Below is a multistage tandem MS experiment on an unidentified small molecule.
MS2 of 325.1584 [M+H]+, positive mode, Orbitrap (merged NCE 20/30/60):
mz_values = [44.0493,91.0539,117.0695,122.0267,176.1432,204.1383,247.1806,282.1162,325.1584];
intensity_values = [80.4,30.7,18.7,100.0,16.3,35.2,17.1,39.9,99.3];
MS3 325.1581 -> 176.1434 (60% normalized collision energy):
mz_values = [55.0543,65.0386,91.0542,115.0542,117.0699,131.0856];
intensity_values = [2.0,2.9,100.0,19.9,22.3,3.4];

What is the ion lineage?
C16H25N2O3S+ -(C4H7NO3S)-> C12H18N+
FORMULA	C16H24N2O3S
SMILES	CN(CC(=O)N1CCCCC(c2ccccc2)C1)S(C)(=O)=O
